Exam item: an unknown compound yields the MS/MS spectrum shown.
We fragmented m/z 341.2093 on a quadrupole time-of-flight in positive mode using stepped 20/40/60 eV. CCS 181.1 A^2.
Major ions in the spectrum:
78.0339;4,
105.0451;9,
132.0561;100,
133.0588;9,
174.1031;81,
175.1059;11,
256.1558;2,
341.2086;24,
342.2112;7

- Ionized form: [M+H]+
- What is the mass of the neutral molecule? 340.2012
- What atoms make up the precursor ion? C18H25N6O+
- Fragment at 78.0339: C5H4N+
- Which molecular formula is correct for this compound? C18H24N6O
- Functional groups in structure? secondary amine, pyridine, imidazole, pyrazole
- What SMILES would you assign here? CC(C)n1ncc2cc(CNC3CCOC3c3nccn3C)cnc21
